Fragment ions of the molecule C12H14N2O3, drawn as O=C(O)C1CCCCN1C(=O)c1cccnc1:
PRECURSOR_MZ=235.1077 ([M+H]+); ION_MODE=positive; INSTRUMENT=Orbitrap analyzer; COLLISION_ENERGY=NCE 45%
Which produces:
mass: [56.049,78.034,80.049,82.065,84.081,96.081,106.029,108.044,124.040,128.071,146.060,163.087,174.092,191.118,235.109]
ab: [23,34,137,48,278,23,143,1000,279,41,22,34,43,25,52]
assignment: ["C3H6N+","C5H4N+","C5H6N+","C5H8N+","C5H10N+","C6H10N+","C6H4NO+","C6H6NO+","C6H6NO2+","C6H10NO2+","C9H8NO+","C9H11N2O+","C11H12NO+","C11H15N2O+","C12H15N2O3+"]
